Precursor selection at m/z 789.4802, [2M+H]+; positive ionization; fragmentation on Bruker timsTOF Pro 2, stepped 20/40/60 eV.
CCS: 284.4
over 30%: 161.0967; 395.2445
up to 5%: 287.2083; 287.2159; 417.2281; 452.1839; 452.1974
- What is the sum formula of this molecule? C23H30N4O2
- Determine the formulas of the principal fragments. 395.2445 C23H31N4O2+, 161.0967 C11H13O+
- Name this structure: 2-(4-butylbenzoyl)-7-(3-methyl-1H-pyrazole-5-carbonyl)-2,7-diazaspiro[4.4]nonane
- Can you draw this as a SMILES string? CCCCc1ccc(C(=O)N2CCC3(CCN(C(=O)c4cc(C)n[nH]4)C3)C2)cc1
